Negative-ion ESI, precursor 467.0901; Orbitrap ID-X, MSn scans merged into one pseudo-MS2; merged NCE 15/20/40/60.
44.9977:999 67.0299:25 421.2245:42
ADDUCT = [M+HCOO]-
NEUTRAL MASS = 422.0912
CANDIDATE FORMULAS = C24H19ClO5 (-0.5 ppm), C12H24FN2O9PS (-1.2 ppm), C20H17F3N2O3S (+1.7 ppm), C16H19N6O4PS (-1.7 ppm), C25H20ClFOS (+2.7 ppm); 136 CHNOPSFCl formulas within 5 ppm
FORMULA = C20H17F3N2O3S
SMILES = OCc1cnc(SCc2cccc(C(F)(F)F)c2)n1Cc1ccc2c(c1)OCO2
